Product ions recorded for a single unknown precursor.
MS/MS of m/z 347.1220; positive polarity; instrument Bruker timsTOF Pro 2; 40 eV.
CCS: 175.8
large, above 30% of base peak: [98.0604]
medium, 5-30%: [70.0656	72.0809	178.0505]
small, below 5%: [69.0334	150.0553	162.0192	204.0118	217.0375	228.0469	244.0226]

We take [M+H]+, so the intact neutral weighs 347.1220 - 1.0073 = 346.1147 Da.
Formula: C15H17F3N2O4, +2.0 ppm, RDBE 7 (one of 90 candidates at 10 ppm).
Candidate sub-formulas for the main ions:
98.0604 C5H8NO+, loss of C10H10F3NO3
72.0809 C4H10N+, loss of C11H8F3NO4
70.0656 C4H8N+, loss of C11H10F3NO4; pyrrolinium (proline/pyrrolidine immonium)
Substructures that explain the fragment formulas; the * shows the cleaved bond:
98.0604 *C(=O)N1CCCC1
72.0809 *N1CCCC1
70.0656 *N1CCCC1
The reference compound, COC(=O)c1ccc(NC(=O)N2CCCC2)c(OCC(F)(F)F)c1, has the formula C15H17F3N2O4.
